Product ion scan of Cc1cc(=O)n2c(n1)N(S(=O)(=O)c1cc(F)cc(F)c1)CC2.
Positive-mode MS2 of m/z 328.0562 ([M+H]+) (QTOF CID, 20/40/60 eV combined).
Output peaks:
<108.0565, 13>; <124.0636, 7> (C6H8N2O+); <150.0667, 100> (C7H8N3O+); <328.0566, 99> (C13H12F2N3O3S+)
